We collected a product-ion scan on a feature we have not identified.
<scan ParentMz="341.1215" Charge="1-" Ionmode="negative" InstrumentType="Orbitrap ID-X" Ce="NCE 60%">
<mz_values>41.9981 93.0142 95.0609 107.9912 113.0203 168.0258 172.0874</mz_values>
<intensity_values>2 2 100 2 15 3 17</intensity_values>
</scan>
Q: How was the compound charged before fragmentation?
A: [M-H]-
Q: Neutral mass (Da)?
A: 342.1292
Q: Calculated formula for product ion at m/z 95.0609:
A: C5H7N2-
Q: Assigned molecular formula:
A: C18H16F2N4O
Q: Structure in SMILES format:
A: Cc1cc(C)n(-c2ccc(C(=O)NCc3cc(F)cc(F)c3)cn2)n1
Q: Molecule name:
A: N-[(3,5-DIFLUOROPHENYL)METHYL]-6-(3,5-DIMETHYL-1H-PYRAZOL-1-YL)PYRIDINE-3-CARBOXAMIDE
